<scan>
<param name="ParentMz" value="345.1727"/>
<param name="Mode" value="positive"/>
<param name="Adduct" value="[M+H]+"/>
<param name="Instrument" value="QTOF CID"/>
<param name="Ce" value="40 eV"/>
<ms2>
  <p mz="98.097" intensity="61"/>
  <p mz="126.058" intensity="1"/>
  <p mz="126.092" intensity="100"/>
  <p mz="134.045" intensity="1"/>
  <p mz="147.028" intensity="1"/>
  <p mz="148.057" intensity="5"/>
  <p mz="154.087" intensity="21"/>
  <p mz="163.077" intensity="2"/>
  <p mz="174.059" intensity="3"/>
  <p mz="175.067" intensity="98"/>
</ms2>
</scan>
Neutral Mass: 344.1649
Precursor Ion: C18H22FN4O2+
Formula: C18H21FN4O2
Smiles: O=C(CN1CCCCCC1=O)NC(c1ccc(F)cc1)c1ncc[nH]1
Name: N-[(4-fluorophenyl)(1H-imidazol-2-yl)methyl]-2-(2-oxoazepan-1-yl)acetamide
